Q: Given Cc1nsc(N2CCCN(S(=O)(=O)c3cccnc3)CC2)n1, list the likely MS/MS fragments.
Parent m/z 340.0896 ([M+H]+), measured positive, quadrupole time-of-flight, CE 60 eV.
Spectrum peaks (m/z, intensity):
68.050 593 "C4H6N+", 74.007 289 "C2H4NS+", 78.035 532 "C5H4N+", 80.050 249 "C5H6N+", 82.066 868 "C5H8N+",
88.022 277 "C3H6NS+", 89.017 272, 97.077 191 "C5H9N2+", 101.017 999 "C3H5N2S+", 103.033 243,
114.025 297 "C4H6N2S+", 115.033 193 "C4H7N2S+", 124.088 236, 127.033 291 "C5H7N2S+", 128.028 999 "C4H6N3S+",
130.044 263 "C4H8N3S+", 142.044 408 "C5H8N3S+", 143.052 342
Ion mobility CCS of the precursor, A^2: 169.5
